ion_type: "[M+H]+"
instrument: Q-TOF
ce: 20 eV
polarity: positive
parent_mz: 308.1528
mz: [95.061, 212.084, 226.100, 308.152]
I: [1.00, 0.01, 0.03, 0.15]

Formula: C14H18FN5O2
Rdbe: 8
Smiles: Cn1cc(CN2CC(F)CC2CNC(=O)c2ccon2)cn1
